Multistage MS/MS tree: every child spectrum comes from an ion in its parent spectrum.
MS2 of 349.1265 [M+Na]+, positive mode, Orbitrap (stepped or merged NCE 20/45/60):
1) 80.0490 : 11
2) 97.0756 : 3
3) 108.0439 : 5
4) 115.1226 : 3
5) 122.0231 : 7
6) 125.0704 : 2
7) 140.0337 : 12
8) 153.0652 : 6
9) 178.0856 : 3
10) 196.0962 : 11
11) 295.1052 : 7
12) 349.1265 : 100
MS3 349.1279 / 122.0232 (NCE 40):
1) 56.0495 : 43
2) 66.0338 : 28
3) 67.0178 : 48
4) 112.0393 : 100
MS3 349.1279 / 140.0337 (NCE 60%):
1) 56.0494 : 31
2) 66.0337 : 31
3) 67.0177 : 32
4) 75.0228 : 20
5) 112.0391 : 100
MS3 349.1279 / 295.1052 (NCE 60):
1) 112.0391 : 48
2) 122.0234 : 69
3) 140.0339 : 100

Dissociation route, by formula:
C17H18N4NaO3+, minus C2H2N2 gives C15H16N2NaO3+
From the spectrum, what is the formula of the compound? C17H18N4O3. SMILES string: c1(=O)ccccn1Cc1noc(-c2cccn(CC(C)C)c2=O)n1.
